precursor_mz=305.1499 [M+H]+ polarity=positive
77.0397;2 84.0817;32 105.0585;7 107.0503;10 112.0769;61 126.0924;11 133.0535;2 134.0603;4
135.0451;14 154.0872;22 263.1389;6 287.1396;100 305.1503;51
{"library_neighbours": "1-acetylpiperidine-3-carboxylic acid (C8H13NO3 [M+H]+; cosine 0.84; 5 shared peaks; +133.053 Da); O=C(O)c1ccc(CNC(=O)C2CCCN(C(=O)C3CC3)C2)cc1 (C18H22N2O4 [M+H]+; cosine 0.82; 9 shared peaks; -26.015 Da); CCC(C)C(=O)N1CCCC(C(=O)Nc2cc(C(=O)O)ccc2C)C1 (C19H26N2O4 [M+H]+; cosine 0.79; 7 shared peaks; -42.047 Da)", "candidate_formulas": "C16H20N2O4 (+1.0 ppm), C14H22F2N2OS (+1.8 ppm), C11H23F3N2O2S (-2.0 ppm), C9H17F5N6 (-2.8 ppm), C16H20F4O (-7.9 ppm); 29 CHNOPSFCl formulas within 10 ppm", "formula": "C16H20N2O4", "fragments": "287.1396 C16H19N2O3+, 154.0872 C8H12NO2+, 135.0451 C8H7O2+, 112.0769 C6H10NO+, 84.0817 C5H10N+", "smiles": "CC(=O)N1CCCC(C(=O)NCc2ccc(C(=O)O)cc2)C1", "name": "4-{[(1-acetylpiperidin-3-yl)formamido]methyl}benzoic acid", "instrument": "Bruker timsTOF Pro 2", "collision_energy": "20/40/60 eV combined", "ccs": "159.3"}
